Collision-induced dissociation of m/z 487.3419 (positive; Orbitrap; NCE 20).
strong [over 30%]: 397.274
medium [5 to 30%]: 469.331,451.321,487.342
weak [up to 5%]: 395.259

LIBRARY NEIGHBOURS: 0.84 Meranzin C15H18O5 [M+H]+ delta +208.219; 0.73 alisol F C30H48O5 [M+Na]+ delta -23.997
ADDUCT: [M+H]+
NEUTRAL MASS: 486.3345
FORMULA: C30H46O5
PRECURSOR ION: C30H47O5+
FRAGMENTS: 469.331 C30H45O4+, 451.321 C30H43O3+, 397.274 C26H37O3+
CLASS: Prenol lipids / Triterpenoids
NAME: 11-Anhydro-16-oxoalisol A
SMILES: CC(CC(O)C(O)C(C)(C)O)C1=C2C=CC3C4(C)CCC(=O)C(C)(C)C4CCC3(C)C2(C)CC1=O
